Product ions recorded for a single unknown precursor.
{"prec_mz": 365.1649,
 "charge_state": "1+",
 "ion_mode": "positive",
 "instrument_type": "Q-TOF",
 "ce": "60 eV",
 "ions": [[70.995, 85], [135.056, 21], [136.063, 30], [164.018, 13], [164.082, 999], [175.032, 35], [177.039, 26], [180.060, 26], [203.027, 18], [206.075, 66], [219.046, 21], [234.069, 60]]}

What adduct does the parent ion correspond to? [M+H]+
Which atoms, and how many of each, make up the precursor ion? C17H25N4O3S+
Deduce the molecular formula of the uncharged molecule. C17H24N4O3S
Index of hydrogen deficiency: 8
Identify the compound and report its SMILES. C(c1csc(-c2c(C)c(C)nn(C)c2=O)n1)N1CC(OC)CC1CO
